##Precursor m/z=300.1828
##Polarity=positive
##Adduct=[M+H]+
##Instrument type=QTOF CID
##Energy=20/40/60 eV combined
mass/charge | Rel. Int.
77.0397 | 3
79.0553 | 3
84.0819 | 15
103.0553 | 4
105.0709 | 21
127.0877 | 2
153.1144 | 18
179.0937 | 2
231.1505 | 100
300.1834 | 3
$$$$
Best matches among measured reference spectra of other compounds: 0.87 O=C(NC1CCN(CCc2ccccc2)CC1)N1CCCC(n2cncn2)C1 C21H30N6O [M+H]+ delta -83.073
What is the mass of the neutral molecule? 299.1746
Possible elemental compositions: C16H21N5O (+3.1 ppm), C15H26ClN3O (-3.1 ppm), C16H29NS2 (+4.6 ppm), C8H25N7O3S (+5.2 ppm), C12H27ClFN3O2 (-6.9 ppm); 15 CHNOPSFCl formulas within 10 ppm
MolecularFormula: C16H21N5O
Note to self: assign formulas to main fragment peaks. 231.1505 C14H19N2O+, 153.1144 C7H13N4+, 105.0709 C8H9+, 103.0553 C8H7+, 84.0819 C5H10N+, 77.0397 C6H5+
Deduced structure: O=C(NCCc1ccccc1)N1CCCC1Cn1cncn1
